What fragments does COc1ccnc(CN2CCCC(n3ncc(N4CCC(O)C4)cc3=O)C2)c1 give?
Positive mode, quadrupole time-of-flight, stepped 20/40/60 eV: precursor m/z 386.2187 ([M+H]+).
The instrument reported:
82.0662:30[C5H8N+] 83.0737:23[C5H9N+] 96.0814:51[C6H10N+] 110.0606:22[C6H8NO+] 122.0607:105[C7H8NO+] 123.0684:147 136.0763:93[C8H10NO+] 151.0873:64[C8H11N2O+] 162.0880:20 177.1032:29[C10H13N2O+] 188.1063:23[C12H14NO+] 203.1186:42[C12H15N2O+] 205.1345:999[C12H17N2O+] 386.2194:892[C20H28N5O3+]
